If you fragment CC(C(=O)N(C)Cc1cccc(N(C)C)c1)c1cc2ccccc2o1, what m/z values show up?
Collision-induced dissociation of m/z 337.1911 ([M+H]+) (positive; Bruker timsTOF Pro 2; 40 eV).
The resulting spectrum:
pic 91.055 / 8 "C7H7+"; pic 93.071 / 6 "C7H9+"; pic 94.067 / 3; pic 119.073 / 5 "C8H9N+"; pic 120.081 / 17 "C8H10N+"; pic 134.097 / 100 "C9H12N+"; pic 145.065 / 5 "C10H9O+"
CCS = 174.1
